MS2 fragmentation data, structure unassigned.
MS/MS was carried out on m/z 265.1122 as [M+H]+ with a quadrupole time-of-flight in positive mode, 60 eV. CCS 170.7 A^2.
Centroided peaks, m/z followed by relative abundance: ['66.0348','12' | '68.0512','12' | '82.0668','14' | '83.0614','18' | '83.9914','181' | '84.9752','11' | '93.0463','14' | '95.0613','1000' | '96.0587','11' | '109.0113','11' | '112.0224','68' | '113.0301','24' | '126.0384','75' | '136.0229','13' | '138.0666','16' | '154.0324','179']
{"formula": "C12H16N4OS", "smiles": "CC(C)c1nc(C(=O)NCc2cnn(C)c2)cs1"}
